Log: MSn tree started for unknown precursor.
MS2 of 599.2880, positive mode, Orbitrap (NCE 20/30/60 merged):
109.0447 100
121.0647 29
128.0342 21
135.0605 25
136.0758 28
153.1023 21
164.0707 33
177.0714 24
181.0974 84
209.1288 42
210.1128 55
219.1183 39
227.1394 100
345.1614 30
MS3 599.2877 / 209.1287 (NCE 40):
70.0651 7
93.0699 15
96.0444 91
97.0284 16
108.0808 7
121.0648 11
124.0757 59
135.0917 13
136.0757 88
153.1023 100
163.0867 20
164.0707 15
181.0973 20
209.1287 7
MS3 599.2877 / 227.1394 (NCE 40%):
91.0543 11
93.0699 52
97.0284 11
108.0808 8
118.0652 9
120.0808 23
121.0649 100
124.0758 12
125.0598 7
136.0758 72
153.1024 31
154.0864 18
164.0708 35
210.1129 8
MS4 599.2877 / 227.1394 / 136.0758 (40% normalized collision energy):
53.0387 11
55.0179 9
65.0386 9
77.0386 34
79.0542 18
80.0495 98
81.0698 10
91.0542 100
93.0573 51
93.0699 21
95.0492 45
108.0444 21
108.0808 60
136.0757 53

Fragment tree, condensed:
C31H40FN4O7+, minus C20H23FN2O5 gives C11H17N2O2+
C31H40FN4O7+, minus C20H21FN2O4 gives C11H19N2O3+, minus C3H9NO2 gives C8H10NO+
1. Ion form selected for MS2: [M+H]+
2. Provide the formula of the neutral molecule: C31H39FN4O7
3. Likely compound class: Organic acids and derivatives > Carboxylic acids and derivatives > Carboxylic acid derivatives
4. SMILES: CCOC(=O)C=CC(CC1CCNC1=O)NC(=O)C(CC(=O)C(NC(=O)c1cc(C)on1)C(C)C)Cc1ccc(F)cc1
5. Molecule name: Rupintrivir
